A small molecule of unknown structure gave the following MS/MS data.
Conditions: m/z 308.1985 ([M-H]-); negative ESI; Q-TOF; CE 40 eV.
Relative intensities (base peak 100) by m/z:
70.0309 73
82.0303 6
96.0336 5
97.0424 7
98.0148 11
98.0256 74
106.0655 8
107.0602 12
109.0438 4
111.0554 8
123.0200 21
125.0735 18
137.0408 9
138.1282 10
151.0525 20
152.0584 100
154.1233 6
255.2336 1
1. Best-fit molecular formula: C16H27N3O3
2. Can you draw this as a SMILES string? CCc1noc(C)c1NC(=O)N(CC(C)O)C1CCCCC1
